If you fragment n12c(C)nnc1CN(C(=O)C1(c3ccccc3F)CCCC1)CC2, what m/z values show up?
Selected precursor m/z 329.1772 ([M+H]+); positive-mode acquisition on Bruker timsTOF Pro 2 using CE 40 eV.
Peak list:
96.0562 38 C4H6N3+
109.0456 999 C7H6F+
111.0796 88
137.0829 24
138.0904 69 C8H12NO+
139.0985 142
163.0922 633 C11H12F+
329.1783 281 C18H22FN4O+
